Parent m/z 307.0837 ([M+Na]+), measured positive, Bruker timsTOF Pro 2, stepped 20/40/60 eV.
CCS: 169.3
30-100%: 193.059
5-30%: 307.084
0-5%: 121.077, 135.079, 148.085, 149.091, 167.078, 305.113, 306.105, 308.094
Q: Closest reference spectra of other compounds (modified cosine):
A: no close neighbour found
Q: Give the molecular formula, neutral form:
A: C11H16N4O3S
Q: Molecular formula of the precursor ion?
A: C11H16N4NaO3S+
Q: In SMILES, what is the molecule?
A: Cc1csc(NC(=O)NCC2CCC(C(N)=O)O2)n1
